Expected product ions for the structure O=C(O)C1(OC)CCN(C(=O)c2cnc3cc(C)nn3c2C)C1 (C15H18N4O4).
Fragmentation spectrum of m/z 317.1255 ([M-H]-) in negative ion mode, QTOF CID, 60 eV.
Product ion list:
Dominant (above 30% of base peak):
106.041, 116.051, 131.050, 146.073
Intermediate (5-30%):
78.035, 91.030, 96.057, 103.043, 117.048, 119.061, 130.041, 145.064
CCS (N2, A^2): 178.7
